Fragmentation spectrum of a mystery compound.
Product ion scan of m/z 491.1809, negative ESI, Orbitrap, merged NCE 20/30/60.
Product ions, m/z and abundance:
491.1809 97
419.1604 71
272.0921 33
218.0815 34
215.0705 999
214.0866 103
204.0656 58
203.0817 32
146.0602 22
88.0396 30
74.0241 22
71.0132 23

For [M-H]- the neutral molecule weighs 491.1809 + 1.0073 = 492.1882.
Formula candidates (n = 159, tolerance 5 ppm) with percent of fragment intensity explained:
C20H25FN8O6 +0.1 ppm, 95%
C17H30Cl2N10O3 +0.5 ppm, 95%
C27H28N2O7 -3.0 ppm, 95%
Candidate C27H28N2O7 preferred (-3.0 ppm, RDBE 15); candidates such as C20H25FN8O6 achieve the same coverage only with more heteroatom kinds.
Explaining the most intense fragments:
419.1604 C24H23N2O5-, loss of C3H4O2
272.0921 C15H14NO4-, loss of C12H13NO3
218.0815 C12H12NO3-, loss of C15H15NO4
215.0705 C13H11O3-, loss of C14H16N2O4
214.0866 C13H12NO2-, loss of C14H15NO5
204.0656 C11H10NO3-, loss of C16H17NO4
203.0817 C11H11N2O2-, loss of C16H16O5
88.0396 C3H6NO2-, loss of C24H21NO5
Substructure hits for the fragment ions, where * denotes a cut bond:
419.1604 *NC(=O)C(Cc1ccccc1)NC(=O)COc1ccc2c3c(c(=O)oc2c1C)CCC3
272.0921 *NC(=O)COc1ccc2c3c(c(=O)oc2c1C)CCC3
218.0815 *C(Cc1ccccc1)C(=O)NCCC(=O)O
215.0705 *Oc1ccc2c3c(c(=O)oc2c1C)CCC3
Result: EiM07-17364 | C27H28N2O7 | Cc1c(OCC(=O)NC(Cc2ccccc2)C(=O)NCCC(=O)O)ccc2c3c(c(=O)oc12)CCC3
Stereochemical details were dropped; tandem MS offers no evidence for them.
